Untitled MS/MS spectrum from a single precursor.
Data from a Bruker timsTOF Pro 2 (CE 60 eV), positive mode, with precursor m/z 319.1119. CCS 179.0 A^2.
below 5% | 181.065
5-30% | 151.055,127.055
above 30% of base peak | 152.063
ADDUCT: [M+H]+
FORMULA: C16H18N2O3S
SMILES: N(CCNS(C)(=O)=O)C(=O)c1ccc(-c2ccccc2)cc1
